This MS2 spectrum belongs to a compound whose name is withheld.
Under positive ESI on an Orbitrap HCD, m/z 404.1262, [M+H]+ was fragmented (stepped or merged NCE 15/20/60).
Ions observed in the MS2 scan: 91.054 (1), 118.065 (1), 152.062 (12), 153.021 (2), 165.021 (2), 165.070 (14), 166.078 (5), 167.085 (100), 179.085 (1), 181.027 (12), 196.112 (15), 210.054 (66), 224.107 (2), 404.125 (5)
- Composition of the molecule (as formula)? C22H18ClN5O
- Candidate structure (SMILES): c1ccc(C(C(=O)NCc2nnnn2-c2ccc(Cl)cc2)c2ccccc2)cc1
